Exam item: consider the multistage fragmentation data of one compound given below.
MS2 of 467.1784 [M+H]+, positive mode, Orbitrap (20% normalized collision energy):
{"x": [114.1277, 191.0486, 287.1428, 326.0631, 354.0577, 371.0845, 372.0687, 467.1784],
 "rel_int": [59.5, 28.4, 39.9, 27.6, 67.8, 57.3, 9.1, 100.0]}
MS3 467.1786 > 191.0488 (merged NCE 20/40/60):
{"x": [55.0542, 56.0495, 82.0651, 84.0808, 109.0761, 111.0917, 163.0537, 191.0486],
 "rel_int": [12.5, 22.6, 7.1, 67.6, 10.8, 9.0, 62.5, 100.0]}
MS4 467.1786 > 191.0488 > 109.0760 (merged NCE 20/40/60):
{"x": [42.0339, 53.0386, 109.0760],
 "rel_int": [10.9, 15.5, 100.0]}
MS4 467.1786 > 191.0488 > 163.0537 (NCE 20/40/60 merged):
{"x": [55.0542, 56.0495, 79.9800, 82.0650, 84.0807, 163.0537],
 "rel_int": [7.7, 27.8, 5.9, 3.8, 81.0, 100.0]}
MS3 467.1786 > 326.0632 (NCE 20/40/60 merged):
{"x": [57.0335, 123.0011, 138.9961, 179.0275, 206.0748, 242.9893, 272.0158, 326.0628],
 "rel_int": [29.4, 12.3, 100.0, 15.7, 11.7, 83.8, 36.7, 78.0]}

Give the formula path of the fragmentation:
C21H31N4O4S2+ -(C15H20N2OS)-> C6H11N2O3S+ -(H2O3S)-> C6H9N2+
C21H31N4O4S2+ -(C15H20N2OS)-> C6H11N2O3S+ -(CO)-> C5H11N2O2S+
Q: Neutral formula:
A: C21H30N4O4S2
Q: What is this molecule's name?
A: 1-{[4-(5-ETHYL-1,2,4-OXADIAZOL-3-YL)THIOPHEN-2-YL]SULFONYL}-N-(4-METHYLCYCLOHEXYL)PIPERIDINE-3-CARBOXAMIDE
Q: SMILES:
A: CCc1nc(-c2csc(S(=O)(=O)N3CCCC(C(=O)NC4CCC(C)CC4)C3)c2)no1
